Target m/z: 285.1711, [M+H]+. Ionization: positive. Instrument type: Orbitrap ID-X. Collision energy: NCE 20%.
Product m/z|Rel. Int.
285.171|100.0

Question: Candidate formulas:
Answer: C16H20N4O (+0.4 ppm), C16H28S2 (+2.0 ppm), C13H21FN4O2 (-3.6 ppm); 7 CHNOPSFCl formulas within 5 ppm
Question: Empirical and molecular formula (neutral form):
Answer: C16H20N4O
